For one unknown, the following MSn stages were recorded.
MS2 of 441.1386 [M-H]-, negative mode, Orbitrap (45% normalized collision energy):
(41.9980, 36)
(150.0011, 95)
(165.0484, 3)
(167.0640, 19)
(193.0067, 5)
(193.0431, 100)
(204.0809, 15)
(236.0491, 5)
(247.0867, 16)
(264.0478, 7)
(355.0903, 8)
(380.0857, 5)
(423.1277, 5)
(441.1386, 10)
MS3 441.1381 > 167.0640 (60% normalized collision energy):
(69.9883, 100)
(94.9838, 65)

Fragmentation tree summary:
C25H21N4O2S- -(C17H10N2O2)-> C8H11N2S-
Formula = C25H22N4O2S
Smiles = c1ccc(-c2cc(C(=O)Nc3sc4c(c3C(N)=O)CCN(C)C4)c3ccccc3n2)cc1
